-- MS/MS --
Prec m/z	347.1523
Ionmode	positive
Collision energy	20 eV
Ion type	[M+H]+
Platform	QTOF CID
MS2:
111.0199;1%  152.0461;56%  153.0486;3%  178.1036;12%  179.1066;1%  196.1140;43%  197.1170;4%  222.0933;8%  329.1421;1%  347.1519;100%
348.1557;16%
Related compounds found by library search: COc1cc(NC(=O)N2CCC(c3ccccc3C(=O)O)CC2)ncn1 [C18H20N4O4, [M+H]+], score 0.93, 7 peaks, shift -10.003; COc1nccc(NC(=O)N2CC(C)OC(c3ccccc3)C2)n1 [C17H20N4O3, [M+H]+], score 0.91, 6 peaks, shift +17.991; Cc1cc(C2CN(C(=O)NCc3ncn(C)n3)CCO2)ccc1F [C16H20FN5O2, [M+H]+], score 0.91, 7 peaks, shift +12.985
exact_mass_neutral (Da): 346.1441
Possible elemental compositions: C19H23ClN2O2 (+0.6 ppm), C17H19FN4O3 (+2.6 ppm), C17H19F5N2 (-5.2 ppm); 70 CHNOPSFCl formulas within 10 ppm
Formula: C17H19FN4O3
Contained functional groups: methoxy, urea, benzene ring, morpholine, pyrimidine, aryl fluoride
Enter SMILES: COc1cc(NC(=O)N2CC(C)OC(c3ccc(F)cc3)C2)ncn1
